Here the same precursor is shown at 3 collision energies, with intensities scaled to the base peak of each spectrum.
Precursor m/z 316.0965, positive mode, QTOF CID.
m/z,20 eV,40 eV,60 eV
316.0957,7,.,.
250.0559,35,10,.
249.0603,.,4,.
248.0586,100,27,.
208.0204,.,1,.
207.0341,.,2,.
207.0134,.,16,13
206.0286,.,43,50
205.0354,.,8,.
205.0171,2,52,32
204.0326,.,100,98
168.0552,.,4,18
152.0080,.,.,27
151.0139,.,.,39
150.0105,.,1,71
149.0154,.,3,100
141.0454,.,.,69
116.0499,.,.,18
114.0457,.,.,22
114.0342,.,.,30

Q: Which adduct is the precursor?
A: [M+H]+
Q: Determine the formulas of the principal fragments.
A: 248.0586 C12H11ClN3O+, 205.0171 C10H6ClN2O+, 204.0326 C10H7ClN3+, 168.0552 C10H6N3+, 141.0454 C9H5N2+
Q: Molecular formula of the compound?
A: C15H14ClN5O
Q: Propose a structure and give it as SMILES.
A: O=C(NCCn1ccnc1)c1cc(-c2ccccc2Cl)[nH]n1
Q: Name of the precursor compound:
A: 5-(2-chlorophenyl)-N-[2-(1H-imidazol-1-yl)ethyl]-1H-pyrazole-3-carboxamide
